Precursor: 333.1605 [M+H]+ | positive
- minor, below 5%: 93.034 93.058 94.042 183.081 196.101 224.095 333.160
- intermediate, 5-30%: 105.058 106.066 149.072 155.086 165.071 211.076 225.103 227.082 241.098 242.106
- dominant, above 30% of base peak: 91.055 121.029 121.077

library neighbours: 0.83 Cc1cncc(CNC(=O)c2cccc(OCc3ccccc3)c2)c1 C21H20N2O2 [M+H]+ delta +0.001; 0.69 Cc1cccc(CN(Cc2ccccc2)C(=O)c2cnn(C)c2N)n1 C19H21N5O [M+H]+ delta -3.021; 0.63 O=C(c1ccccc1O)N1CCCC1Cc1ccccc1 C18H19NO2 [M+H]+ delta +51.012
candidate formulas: C21H20N2O2 (+2.2 ppm), C11H26FN2O6P (+5.9 ppm), C8H25ClN8O2S (+6.8 ppm), C14H25FN4S2 (+8.3 ppm), C18H21F5 (-9.4 ppm); 52 CHNOPSFCl formulas within 10 ppm
formula: C21H20N2O2
diagnostic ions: 91.055 = benzyl/tropylium
smiles: CC(NC(=O)c1cccc(OCc2ccccc2)c1)c1cccnc1
instrument: Bruker timsTOF Pro 2
collision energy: 40 eV
ccs: 186.5
